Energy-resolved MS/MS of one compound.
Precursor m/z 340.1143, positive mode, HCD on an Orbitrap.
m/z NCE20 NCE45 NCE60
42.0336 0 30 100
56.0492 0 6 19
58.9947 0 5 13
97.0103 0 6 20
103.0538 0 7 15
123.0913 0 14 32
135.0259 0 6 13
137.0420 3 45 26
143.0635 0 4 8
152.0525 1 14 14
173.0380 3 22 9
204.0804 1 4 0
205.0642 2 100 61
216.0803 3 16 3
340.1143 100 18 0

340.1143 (C15H22N3O2S2+) rules the low-energy spectrum, and 42.0336 (C2H4N+) rules the high-energy one.
1. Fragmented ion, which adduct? [M+H]+
2. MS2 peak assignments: 216.0803 C8H14N3O2S+, 173.0380 C6H9N2O2S+, 152.0525 C8H10NS+, 137.0420 C8H9S+, 135.0259 C8H7S+, 123.0913 C7H11N2+, 97.0103 C5H5S+, 56.0492 C3H6N+
3. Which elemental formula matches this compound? C15H21N3O2S2
4. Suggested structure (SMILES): CC(C)c1nc(S(=O)(=O)N2CCC(c3ccsc3)C2)cn1C
